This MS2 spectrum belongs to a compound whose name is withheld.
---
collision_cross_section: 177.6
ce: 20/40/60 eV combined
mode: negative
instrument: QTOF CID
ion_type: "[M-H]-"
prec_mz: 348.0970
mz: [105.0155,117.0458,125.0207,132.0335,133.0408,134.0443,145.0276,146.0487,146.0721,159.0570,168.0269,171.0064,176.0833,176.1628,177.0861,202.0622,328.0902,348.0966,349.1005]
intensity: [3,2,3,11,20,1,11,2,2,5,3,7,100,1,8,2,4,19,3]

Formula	C17H14F3N3O2
Rdbe	11
Groups	amide, benzene ring, imidazole, aryl fluoride
Name	N-[2-(2-oxo-2,3-dihydro-1H-1,3-benzodiazol-1-yl)ethyl]-2-(2,4,5-trifluorophenyl)acetamide
Smiles	O=C(Cc1cc(F)c(F)cc1F)NCCn1c(=O)[nH]c2ccccc21
